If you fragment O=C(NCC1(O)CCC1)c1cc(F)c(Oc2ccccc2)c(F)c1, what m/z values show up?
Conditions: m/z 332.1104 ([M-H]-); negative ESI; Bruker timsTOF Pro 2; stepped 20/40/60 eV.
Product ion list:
strong (>30%): 332.111 [C18H16F2NO3-]
medium (5-30%): 304.081 [C16H12F2NO3-] 205.047 [C12H7F2O-] 185.041 [C12H6FO-] 165.035 [C12H5O-] 137.039 126.056 [C6H8NO2-] 109.010 [C6H2FO-] 98.061 [C5H8NO-]
weak (<5%): 89.003
